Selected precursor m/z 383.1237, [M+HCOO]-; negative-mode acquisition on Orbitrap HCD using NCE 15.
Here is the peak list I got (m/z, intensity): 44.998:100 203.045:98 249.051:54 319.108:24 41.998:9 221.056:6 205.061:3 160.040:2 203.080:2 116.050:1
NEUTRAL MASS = 338.1267
FORMULA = C19H18N2O4
GROUPS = amide, lactam, ketone, alcohol, benzene ring
SMILES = CC(C(=O)c1ccccc1)C1(O)C(=O)N(CC(N)=O)c2ccccc21
